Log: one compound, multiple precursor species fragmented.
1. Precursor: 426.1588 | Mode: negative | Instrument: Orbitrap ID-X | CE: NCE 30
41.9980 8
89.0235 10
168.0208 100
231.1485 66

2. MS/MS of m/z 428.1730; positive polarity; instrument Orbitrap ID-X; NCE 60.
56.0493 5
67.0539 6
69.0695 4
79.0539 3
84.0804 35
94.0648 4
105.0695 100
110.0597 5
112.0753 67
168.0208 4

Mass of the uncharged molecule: 427.1661 from 426.1588 as [M-H]-, 427.1657 from 428.1730 as [M+H]+.
Question: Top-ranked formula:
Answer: C23H26ClN3O3
Question: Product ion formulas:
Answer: from the [M-H]- precursor, 41.9980 CNO-
Question: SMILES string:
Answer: CC(NC(=O)C1CCN(C(=O)N2CCOc3ccc(Cl)cc32)CC1)c1ccccc1
Question: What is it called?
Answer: 1-(6-CHLORO-3,4-DIHYDRO-2H-1,4-BENZOXAZINE-4-CARBONYL)-N-(1-PHENYLETHYL)PIPERIDINE-4-CARBOXAMIDE
